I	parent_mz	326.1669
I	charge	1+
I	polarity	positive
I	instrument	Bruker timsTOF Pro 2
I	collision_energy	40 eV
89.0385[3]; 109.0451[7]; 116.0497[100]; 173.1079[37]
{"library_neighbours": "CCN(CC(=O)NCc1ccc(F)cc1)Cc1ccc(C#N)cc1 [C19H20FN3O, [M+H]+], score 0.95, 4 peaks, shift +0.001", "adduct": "[M+H]+", "neutral_mass": "325.1590", "formula": "C19H20FN3O", "precursor_ion": "C19H21FN3O+", "fragments": "173.1079 C11H13N2+, 116.0497 C8H6N+, 109.0451 C7H6F+", "diagnostic_ions": "109.0451 = fluorobenzyl", "smiles": "CCN(CC(=O)NCc1ccc(F)cc1)Cc1ccccc1C#N"}
